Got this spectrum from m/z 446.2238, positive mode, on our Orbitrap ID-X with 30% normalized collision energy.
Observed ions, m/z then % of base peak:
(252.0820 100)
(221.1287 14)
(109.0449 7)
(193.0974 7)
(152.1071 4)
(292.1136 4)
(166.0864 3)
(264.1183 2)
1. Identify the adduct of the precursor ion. [M+H]+
2. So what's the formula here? C27H28FN3O2
3. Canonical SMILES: C(c1ccccc1F)n1c(C(=O)N2CCC3C(CCC(=O)N3C3CC3)C2)cc2ccccc21
